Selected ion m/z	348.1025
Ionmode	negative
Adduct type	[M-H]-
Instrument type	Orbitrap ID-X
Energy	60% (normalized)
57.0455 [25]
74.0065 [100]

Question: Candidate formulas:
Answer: C14H13F2N7O2 (-0.3 ppm), C16H19N3O4S (+0.4 ppm), C16H16F5NO2 (-1.0 ppm), C19H16ClN5 (+1.0 ppm); 46 CHNOPSFCl formulas within 5 ppm
Question: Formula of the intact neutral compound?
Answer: C16H19N3O4S
Question: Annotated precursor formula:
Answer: C16H18N3O4S-
Question: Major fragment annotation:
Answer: 74.0065 C2H4NS-; 57.0455 C2H5N2-
